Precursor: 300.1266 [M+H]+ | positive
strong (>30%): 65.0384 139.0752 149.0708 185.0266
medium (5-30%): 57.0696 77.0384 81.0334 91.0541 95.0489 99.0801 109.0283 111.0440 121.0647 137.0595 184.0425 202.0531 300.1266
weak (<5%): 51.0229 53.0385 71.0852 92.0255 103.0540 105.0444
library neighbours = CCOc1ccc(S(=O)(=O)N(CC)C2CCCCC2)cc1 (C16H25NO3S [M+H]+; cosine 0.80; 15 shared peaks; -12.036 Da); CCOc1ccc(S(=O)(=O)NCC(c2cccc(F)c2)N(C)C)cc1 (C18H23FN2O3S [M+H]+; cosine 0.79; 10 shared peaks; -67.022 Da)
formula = C14H21NO4S
smiles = CCOc1ccc(S(=O)(=O)NC(=O)CC(C)(C)C)cc1
instrument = Orbitrap ID-X, MSn scans merged into one pseudo-MS2
collision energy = stepped or merged NCE 20/30/40/60
